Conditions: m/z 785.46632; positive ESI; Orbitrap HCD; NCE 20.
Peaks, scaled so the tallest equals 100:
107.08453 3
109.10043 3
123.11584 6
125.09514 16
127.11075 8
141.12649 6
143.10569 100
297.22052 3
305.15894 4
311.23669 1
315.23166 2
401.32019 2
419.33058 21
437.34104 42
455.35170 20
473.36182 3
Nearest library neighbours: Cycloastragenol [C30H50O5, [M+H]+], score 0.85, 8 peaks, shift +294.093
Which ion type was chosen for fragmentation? [M+H]+
Neutral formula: C41H68O14
Exercise: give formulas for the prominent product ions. 455.35170 C30H47O3+; 437.34104 C30H45O2+; 419.33058 C30H43O+; 143.10569 C8H15O2+; 141.12649 C9H17O+; 127.11075 C8H15O+; 125.09514 C8H13O+; 123.11584 C9H15+
Lost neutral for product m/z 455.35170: C11H22O11
Chemical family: Steroids and steroid derivatives
Notes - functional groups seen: alcohol; glycoside; steroid-type tetracycle
Identify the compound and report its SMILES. CC(C)(OC1OC(CO)C(O)C(O)C1O)C1CCC(C)(C2C(O)CC3(C)C4CC(O)C5C(C)(C)C(OC6OCC(O)C(O)C6O)CCC56CC46CCC23C)O1
Can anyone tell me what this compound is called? Isoastragaloside IV
Known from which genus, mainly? Astragalus
